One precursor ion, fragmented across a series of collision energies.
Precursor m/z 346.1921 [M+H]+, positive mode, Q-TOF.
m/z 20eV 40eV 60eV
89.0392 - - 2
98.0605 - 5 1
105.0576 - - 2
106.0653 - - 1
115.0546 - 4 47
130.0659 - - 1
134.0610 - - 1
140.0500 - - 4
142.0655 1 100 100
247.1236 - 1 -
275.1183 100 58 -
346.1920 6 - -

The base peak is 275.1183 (C18H15N2O+) when the collision energy is low and 142.0655 (C10H8N+) when it is high.
formula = C22H23N3O
smiles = Cc1cc(C(=O)N2CCCC2)ccc1NCc1cnc2ccccc2c1
